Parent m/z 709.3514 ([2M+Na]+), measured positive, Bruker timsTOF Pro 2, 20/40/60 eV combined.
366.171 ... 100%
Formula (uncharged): C18H22FN5O
Which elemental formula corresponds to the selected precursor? C36H44F2N10NaO2+
